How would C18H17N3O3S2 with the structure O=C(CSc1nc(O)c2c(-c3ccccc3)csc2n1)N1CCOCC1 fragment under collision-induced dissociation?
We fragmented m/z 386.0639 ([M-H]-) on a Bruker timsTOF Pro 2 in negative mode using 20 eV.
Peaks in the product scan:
intense at m/z 298.995 [C14H7N2O2S2-]; 386.064 [C18H16N3O3S2-].
moderate at m/z 271.001 [C13H7N2OS2-]; 272.007.
